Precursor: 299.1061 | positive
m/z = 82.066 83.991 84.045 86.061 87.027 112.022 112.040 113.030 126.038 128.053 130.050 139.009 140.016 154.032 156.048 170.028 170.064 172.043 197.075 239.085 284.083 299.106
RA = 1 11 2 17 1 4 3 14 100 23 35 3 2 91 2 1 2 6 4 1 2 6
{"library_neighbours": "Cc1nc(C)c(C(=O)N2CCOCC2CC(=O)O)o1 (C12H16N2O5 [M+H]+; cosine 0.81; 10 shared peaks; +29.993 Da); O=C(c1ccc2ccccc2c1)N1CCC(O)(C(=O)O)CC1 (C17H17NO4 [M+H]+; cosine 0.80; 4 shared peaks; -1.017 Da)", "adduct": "[M+H]+", "neutral_mass": "298.0987", "formula": "C13H18N2O4S", "fragments": "197.075 C9H13N2OS+; 154.032 C7H8NOS+; 130.050 C5H8NO3+; 128.053 C6H10NS+; 126.038 C6H8NS+; 113.030 C5H7NS+; 86.061 C4H8NO+; 83.991 C3H2NS+", "smiles": "CC(C)c1ncc(C(=O)N2CCOCC2CC(=O)O)s1", "instrument": "Bruker timsTOF Pro 2", "collision_energy": "40 eV", "ccs": "168.9"}
